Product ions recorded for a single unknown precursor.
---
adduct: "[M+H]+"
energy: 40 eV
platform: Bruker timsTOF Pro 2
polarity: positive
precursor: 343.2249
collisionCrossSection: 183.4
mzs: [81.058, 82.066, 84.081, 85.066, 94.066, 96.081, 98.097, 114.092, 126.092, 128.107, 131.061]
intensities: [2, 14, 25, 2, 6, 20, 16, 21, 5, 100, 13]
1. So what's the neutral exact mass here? 342.2168
2. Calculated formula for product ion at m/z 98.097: C6H12N+
3. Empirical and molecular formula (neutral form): C18H26N6O
4. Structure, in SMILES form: COC1CC(CN2CCCC2)N(Cc2nnnn2-c2ccccc2)C1
